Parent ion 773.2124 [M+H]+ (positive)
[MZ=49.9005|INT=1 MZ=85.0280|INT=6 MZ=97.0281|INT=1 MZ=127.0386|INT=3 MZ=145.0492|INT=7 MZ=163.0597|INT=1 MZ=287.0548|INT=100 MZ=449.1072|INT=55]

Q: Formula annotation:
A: C33H40O21
Q: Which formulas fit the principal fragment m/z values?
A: 449.1072 C21H21O11+, 287.0548 C15H11O6+, 145.0492 C6H9O4+
Q: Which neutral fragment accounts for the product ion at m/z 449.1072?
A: C12H20O10
Q: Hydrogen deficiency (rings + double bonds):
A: 14
Q: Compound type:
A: Phenylpropanoids and polyketides / Flavonoids
Q: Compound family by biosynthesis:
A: Shikimates and Phenylpropanoids; Flavonoids; Flavonols
Q: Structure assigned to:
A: Kaempferol 3-sophoroside-7-glucoside
Q: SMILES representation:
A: O=c1c(OC2OC(CO)C(O)C(O)C2OC2OC(CO)C(O)C(O)C2O)c(-c2ccc(O)cc2)oc2cc(OC3OC(CO)C(O)C(O)C3O)cc(O)c12
Q: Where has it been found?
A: Equisetum ramosissimum, Crocus sativus, Brassica napus, among others
Q: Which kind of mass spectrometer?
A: Orbitrap ID-X
Q: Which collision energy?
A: 20% (normalized)
